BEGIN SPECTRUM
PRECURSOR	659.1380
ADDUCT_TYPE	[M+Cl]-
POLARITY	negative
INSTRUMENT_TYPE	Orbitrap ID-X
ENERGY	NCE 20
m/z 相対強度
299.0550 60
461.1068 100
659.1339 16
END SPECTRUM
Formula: C28H32O16
Class: Flavonoid glycosides
Np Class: Shikimates and Phenylpropanoids; Flavonoids; Flavonols
Smiles: COc1cc(O)c2c(=O)c(OC3OC(CO)C(O)C(O)C3O)c(-c3ccc(OC4OC(CO)C(O)C(O)C4O)cc3)oc2c1
Name: Complanatuside
Main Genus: Astragalus
